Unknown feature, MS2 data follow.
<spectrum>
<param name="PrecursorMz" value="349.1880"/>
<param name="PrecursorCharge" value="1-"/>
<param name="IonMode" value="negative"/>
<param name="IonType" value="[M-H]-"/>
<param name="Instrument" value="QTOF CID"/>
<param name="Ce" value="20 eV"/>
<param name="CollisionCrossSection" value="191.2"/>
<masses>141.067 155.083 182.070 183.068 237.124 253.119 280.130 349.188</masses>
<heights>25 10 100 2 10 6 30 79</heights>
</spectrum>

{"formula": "C17H26N4O4", "smiles": "CC(C)c1noc(C(NC(=O)CN2CCCC2=O)C2CCOCC2)n1"}
